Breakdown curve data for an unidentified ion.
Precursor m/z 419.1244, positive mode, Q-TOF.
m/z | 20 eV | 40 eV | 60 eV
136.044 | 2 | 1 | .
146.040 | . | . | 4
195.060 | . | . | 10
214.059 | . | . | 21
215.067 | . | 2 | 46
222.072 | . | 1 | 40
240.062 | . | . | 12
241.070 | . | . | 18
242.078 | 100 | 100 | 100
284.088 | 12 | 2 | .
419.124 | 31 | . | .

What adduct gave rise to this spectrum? [M+H]+. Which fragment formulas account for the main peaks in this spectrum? 284.088 C17H12F2NO+; 242.078 C15H10F2N+; 240.062 C15H8F2N+; 222.072 C15H9FN+; 195.060 C14H8F+. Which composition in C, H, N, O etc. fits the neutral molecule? C21H20F2N2O3S. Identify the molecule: N-(1,1-dioxo-1lambda6-thiolan-3-yl)-3-[5-fluoro-2-(4-fluorophenyl)-1H-indol-3-yl]propanamide. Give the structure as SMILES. c1cc(F)ccc1-c1[nH]c2ccc(F)cc2c1CCC(=O)NC1CCS(=O)(=O)C1.
